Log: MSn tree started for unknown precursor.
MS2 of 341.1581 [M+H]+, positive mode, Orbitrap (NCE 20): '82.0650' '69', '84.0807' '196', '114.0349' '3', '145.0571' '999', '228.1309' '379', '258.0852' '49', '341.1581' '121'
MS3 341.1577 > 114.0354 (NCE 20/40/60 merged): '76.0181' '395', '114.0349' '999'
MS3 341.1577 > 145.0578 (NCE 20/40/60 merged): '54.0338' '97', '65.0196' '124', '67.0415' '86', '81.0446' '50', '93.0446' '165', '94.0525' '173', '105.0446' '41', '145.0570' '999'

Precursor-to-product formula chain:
C16H20F3N4O+ -(C11H15F2N3)-> C5H5FNO+
1. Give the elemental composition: C16H19F3N4O
2. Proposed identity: 2-[(1-{[1-(2,2-difluoroethyl)-1H-pyrazol-4-yl]methyl}piperidin-4-yl)oxy]-3-fluoropyridine
3. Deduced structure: Fc1cccnc1OC1CCN(Cc2cnn(CC(F)F)c2)CC1
